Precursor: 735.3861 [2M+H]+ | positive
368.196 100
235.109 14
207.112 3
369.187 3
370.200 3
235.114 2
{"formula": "C21H25N3O3", "smiles": "CCCn1cc(NC(=O)C2CC(=O)N(CCc3ccccc3)C2)ccc1=O", "instrument": "Bruker timsTOF Pro 2", "collision_energy": "stepped 20/40/60 eV", "ccs": "283.7"}
